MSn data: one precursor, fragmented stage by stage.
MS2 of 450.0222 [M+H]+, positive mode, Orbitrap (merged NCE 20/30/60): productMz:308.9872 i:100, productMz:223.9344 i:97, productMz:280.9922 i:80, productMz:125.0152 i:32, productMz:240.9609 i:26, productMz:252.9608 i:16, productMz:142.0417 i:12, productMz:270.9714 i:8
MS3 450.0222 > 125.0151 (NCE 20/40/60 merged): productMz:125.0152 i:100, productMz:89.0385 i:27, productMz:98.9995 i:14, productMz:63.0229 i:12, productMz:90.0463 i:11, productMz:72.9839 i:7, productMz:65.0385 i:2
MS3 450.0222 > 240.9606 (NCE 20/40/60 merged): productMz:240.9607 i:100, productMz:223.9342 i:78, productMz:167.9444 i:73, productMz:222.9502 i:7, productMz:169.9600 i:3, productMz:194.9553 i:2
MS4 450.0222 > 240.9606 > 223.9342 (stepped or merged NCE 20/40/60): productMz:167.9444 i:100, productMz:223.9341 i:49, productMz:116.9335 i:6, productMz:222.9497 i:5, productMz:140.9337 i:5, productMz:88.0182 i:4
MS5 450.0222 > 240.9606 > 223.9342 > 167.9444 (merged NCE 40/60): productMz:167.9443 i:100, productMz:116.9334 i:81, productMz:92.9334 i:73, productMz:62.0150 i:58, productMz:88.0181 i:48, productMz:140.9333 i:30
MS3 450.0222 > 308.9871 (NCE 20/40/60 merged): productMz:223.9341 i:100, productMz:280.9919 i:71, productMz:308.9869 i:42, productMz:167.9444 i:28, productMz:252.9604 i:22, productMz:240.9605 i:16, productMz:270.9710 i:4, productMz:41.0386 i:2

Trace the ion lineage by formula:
C19H18BrClN3O3+ -(C12H12BrN3O3)-> C7H6Cl+
C19H18BrClN3O3+ -(C11H12ClNO)-> C8H6BrN2O2+ -(H3N)-> C8H3BrNO2+ -(C2O2)-> C6H3BrN+
C19H18BrClN3O3+ -(C7H8ClN)-> C12H10BrN2O3+
Formula	C19H17BrClN3O3
Smiles	O=C(CCCn1c(=O)[nH]c2ccc(Br)cc2c1=O)NCc1cccc(Cl)c1
